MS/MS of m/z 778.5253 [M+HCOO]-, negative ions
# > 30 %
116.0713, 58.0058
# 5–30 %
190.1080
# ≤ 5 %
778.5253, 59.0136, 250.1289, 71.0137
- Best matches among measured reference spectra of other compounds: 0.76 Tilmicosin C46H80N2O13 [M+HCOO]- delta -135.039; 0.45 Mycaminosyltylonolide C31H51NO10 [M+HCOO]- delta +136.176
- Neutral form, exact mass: 733.5241
- Which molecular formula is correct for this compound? C41H71N3O8
- Determine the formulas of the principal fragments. 190.1080 C8H16NO4-, 116.0713 C5H10NO2-, 59.0136 C2H3O2-
- Compound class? Organic oxygen compounds > Organooxygen compounds
- Compound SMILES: CCC1OC(=O)CC(O)C(C)C(OC2OC(C)C(O)C(N(C)C)C2O)C(CCN2CCCCC2)CC(C)C(=O)C=CC(C)=CC1CN1CCCCC1
- Common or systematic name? Tildipirosin
- Instrument: Orbitrap ID-X, MSn scans merged into one pseudo-MS2
- CE: merged NCE 15/20/40/60
